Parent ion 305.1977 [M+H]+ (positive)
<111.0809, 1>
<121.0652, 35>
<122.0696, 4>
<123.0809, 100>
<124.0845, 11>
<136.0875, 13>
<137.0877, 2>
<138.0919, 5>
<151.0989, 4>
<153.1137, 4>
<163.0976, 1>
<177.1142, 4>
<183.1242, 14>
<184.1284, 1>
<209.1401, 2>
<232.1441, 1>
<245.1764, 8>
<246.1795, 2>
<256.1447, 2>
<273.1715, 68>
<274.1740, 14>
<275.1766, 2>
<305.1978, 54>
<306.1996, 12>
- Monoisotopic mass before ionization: 304.1899
- Provide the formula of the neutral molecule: C16H24N4O2
- Assign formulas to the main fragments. 273.1715 C15H21N4O+, 245.1764 C14H21N4+, 183.1242 C8H15N4O+, 151.0989 C7H11N4+, 138.0919 C8H12NO+, 136.0875 C7H10N3+, 123.0809 C8H11O+, 121.0652 C8H9O+
- Putative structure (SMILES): CCc1ccc(C(C)NC2CCc3nc(COC)nn3C2)o1
- Instrument: Bruker timsTOF Pro 2
- CE: 20 eV
- Collision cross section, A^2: 177.0
